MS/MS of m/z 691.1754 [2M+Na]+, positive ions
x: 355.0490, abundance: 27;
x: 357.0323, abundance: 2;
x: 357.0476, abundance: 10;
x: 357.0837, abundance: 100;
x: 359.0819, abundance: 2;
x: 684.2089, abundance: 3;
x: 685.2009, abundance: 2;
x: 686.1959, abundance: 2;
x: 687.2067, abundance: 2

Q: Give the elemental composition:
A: C14H14F4N2O3
Q: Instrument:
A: Bruker timsTOF Pro 2
Q: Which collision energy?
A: 20 eV
Q: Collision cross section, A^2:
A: 240.8
